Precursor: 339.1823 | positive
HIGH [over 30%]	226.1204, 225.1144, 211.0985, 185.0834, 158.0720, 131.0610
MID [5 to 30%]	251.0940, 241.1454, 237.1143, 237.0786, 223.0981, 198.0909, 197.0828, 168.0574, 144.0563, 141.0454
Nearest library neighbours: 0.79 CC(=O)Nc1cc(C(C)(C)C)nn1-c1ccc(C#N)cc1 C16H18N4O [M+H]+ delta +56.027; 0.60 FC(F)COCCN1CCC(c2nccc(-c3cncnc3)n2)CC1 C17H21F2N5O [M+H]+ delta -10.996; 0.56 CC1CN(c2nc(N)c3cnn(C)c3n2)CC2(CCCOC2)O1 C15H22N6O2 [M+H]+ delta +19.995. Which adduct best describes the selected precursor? [M+H]+. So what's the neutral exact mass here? 338.1743. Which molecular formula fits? C19H22N4O2. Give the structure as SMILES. C(=O)(Nc1cc(C(C)(C)C)nn1-c1ccc(C#N)cc1)C1CCOC1. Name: N-[3-tert-butyl-1-(4-cyanophenyl)-1H-pyrazol-5-yl]oxolane-3-carboxamide. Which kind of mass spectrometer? Bruker timsTOF Pro 2. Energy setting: 60 eV. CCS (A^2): 189.4.
